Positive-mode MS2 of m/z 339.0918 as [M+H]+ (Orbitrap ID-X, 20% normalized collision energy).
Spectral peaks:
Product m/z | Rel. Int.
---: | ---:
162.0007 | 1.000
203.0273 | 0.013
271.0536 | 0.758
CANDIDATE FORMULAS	C13H17ClF2N2O4 (+0.1 ppm), C8H14F4N4O6 (-1.3 ppm), C17H14N4O2S (+2.3 ppm), C13H22O6S2 (-3.7 ppm); 49 CHNOPSFCl formulas within 5 ppm
FORMULA	C17H14N4O2S
FRAGMENTS	271.0536 C14H11N2O2S+, 162.0007 C8H4NOS+
GROUPS	amide, benzene ring, furan, pyrazole, thiazole
SMILES	O=C(NCC(c1ccco1)n1cccn1)c1ccc2ncsc2c1
